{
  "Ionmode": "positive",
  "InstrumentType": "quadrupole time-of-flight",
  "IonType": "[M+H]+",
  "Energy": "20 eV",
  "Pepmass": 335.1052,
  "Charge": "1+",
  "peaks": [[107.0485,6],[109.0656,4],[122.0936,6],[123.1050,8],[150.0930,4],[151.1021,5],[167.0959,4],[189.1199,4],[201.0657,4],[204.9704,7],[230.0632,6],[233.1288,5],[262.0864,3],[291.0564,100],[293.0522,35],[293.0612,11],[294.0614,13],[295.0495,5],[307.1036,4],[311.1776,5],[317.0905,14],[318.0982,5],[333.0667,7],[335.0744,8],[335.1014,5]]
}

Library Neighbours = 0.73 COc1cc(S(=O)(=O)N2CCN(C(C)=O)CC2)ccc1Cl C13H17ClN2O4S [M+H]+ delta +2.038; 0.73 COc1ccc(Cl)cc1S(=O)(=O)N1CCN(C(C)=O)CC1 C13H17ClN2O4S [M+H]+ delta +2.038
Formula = C16H18N2O4S
Fragments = 291.0564 C14H13NO4S+; 262.0864 C14H16NO2S+; 123.1050 C8H13N+; 109.0656 C7H9O+; 107.0485 C7H7O+
Groups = carboxylic acid, nitrile, sulfonamide, benzene ring, piperidine
Smiles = N1(S(=O)(=O)c2ccccc2C#N)CCC(C2(C(=O)O)CC2)CC1
